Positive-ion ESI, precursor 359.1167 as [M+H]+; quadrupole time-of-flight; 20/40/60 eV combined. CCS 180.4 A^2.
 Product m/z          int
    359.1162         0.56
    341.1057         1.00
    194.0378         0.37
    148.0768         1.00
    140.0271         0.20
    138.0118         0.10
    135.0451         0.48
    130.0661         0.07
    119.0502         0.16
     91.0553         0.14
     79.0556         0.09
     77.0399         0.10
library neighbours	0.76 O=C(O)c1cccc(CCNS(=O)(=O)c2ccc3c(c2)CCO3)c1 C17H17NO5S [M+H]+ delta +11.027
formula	C19H19ClN2O3
fragments	341.1057 C19H18ClN2O2+, 148.0768 C9H10NO+, 135.0451 C8H7O2+
neutral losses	H2O (water) to 341.1057
diagnostic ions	91.0553 = benzyl/tropylium; 77.0399 = phenyl
groups	carboxylic acid; lactam; tertiary amine; benzene ring; aryl chloride
smiles	c1cccc(C(=O)O)c1CN(C)C1CCN(c2ccccc2Cl)C1=O
